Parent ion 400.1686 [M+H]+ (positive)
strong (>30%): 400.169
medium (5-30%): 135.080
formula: C21H25N3O3S
groups: methoxy; sulfonamide; benzene ring; pyrazole
smiles: COc1ccc(CCS(=O)(=O)NCCc2ccc(-c3ccnn3C)cc2)cc1
name: 2-(4-methoxyphenyl)-N-{2-[4-(1-methyl-1H-pyrazol-5-yl)phenyl]ethyl}ethane-1-sulfonamide
instrument: Orbitrap ID-X
collision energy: NCE 20%
